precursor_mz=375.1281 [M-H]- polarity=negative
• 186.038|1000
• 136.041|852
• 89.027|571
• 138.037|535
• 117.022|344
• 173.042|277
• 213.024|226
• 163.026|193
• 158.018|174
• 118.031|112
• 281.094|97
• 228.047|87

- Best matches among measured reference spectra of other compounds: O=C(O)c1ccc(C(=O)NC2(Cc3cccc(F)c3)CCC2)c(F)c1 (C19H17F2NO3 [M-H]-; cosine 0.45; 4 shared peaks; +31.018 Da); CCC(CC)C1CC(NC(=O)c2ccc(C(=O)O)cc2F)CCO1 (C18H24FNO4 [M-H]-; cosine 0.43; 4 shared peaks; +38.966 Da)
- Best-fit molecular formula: C18H18F2N4O3
- In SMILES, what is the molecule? O(c1ccc(CNC(=O)c2ccc3c(c2)nnn3CC)cc1OC)C(F)F
- MS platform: Bruker timsTOF Pro 2
- Collision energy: 40 eV
- Collision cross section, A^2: 195.3
